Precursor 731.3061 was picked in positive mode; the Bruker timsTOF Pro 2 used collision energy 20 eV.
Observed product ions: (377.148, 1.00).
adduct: [2M+Na]+
neutral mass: 354.1580
formula: C20H22N2O4
precursor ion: C40H44N4NaO8+
fragments: 377.148 C20H22N2NaO4+
